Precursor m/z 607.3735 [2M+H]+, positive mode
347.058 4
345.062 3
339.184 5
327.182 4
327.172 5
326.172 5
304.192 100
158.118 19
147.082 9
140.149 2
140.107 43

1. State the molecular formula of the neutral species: C18H25NO3
2. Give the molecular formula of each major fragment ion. 304.192 C18H26NO3+; 158.118 C8H16NO2+; 147.082 C10H11O+; 140.107 C8H14NO+
3. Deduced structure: O=C(O)CCC1CCCCN1C(=O)CCCc1ccccc1
4. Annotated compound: 3-[1-(4-phenylbutanoyl)piperidin-2-yl]propanoic acid
5. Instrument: Bruker timsTOF Pro 2
6. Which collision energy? stepped 20/40/60 eV
7. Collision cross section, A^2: 235.7
